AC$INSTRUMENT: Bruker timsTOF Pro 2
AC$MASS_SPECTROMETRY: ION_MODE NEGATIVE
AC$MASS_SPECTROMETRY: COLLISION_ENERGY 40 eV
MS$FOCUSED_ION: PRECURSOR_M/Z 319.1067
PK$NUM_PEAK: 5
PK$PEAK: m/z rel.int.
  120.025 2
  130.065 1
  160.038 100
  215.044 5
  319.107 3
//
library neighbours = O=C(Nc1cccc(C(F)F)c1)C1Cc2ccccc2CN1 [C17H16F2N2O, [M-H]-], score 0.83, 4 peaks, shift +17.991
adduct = [M-H]-
neutral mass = 320.1136
formula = C17H15F3N2O
fragments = 215.044 C9H6F3N2O-, 160.038 C7H5F3N-
rdbe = 10
smiles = O=C(Nc1cccc(C(F)(F)F)c1)C1Cc2ccccc2CN1
